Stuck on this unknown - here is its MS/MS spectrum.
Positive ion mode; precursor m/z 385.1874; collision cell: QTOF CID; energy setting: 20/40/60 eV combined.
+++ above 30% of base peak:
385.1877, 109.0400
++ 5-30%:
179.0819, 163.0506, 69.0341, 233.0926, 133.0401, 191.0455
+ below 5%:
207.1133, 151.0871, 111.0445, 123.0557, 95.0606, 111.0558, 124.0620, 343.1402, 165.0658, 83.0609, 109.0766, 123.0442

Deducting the [M+H]+ adduct from the precursor gives 385.1874 - 1.0073 = 384.1801 Da.
Exam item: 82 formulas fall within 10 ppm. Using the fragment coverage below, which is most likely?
C20H24N4O4 +1.0 ppm, 98%
C15H25ClN8O2 +3.2 ppm, 100%
C14H25N8O3P +3.6 ppm, 100%
Result: C20H24N4O4 (+1.0 ppm, RDBE 11). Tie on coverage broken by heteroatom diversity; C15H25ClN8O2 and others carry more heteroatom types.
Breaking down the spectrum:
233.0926 C12H13N2O3+, loss of C8H12N2O
207.1133 C11H15N2O2+, loss of C9H10N2O2
191.0455 C9H7N2O3+, loss of C11H18N2O
163.0506 C8H7N2O2+, loss of C12H18N2O2
151.0871 C8H11N2O+, loss of C12H14N2O3
133.0401 C7H5N2O+, loss of C13H20N2O3
123.0557 C6H7N2O+, loss of C14H18N2O3
109.0400 C5H5N2O+, loss of C15H20N2O3
69.0341 C4H5O+, loss of C16H20N4O3
Substructures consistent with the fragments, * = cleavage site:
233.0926 *c1nc(-c2ccc(OC(C)C)c(OC)c2)no1
191.0455 *Oc1ccc(-c2noc(*)n2)cc1OC
151.0871 *C1CCOC1c1ccnn1C
133.0401 *C1CCOC1c1ccnn1*
ID: COc1cc(-c2noc(C3CCOC3c3ccnn3C)n2)ccc1OC(C)C  FORMULA: C20H24N4O4
